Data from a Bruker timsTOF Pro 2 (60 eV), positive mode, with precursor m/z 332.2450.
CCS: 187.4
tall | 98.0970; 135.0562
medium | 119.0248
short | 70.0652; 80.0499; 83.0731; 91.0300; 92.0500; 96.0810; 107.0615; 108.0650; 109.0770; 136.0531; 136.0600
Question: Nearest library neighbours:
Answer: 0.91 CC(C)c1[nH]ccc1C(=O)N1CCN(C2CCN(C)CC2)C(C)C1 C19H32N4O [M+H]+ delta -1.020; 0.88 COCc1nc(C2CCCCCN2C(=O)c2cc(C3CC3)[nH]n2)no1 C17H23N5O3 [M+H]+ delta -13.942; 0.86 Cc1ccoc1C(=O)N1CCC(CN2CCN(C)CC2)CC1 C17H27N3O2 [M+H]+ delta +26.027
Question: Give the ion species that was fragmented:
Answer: [M+H]+
Question: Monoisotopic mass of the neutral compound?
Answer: 331.2372
Question: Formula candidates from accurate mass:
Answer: C18H29N5O (+1.5 ppm), C15H30FN5O2 (-1.9 ppm), C17H33NO5 (+5.6 ppm), C18H34FNOS (+9.7 ppm); 9 CHNOPSFCl formulas within 10 ppm
Question: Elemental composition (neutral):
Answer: C18H29N5O
Question: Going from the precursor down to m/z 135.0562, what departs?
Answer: C11H23N3
Question: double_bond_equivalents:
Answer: 7
Question: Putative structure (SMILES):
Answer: Cc1ccc(NC(=O)NC2CCN(C3CCN(C)CC3)CC2)cn1
